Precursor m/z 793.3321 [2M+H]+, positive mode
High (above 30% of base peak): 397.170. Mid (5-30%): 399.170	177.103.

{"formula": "C21H24N4O2S", "fragments": "177.103 C10H13N2O+", "smiles": "c1cc(N2CCOCC2)ncc1CNC(=O)c1sc2nc(C)cc(C)c2c1C", "instrument": "Bruker timsTOF Pro 2", "collision_energy": "stepped 20/40/60 eV", "ccs": "268.6"}
